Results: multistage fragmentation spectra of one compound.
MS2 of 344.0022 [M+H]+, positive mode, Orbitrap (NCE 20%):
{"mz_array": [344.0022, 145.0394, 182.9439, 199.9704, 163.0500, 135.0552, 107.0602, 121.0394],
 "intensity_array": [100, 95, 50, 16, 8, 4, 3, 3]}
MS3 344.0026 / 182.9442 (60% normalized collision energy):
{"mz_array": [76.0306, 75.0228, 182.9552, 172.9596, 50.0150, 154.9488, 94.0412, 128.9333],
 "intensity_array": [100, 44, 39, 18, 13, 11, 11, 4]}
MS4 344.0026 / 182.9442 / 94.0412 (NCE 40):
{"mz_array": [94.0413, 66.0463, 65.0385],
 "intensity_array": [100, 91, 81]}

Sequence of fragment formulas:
C15H11BrN3O2+, minus C8H7N3O gives C7H4BrO+
formula	C15H10BrN3O2
name	2-BROMO-N-[3-(PYRIDIN-2-YL)-1,2-OXAZOL-5-YL]BENZAMIDE
smiles	O=C(Nc1cc(-c2ccccn2)no1)c1ccccc1Br
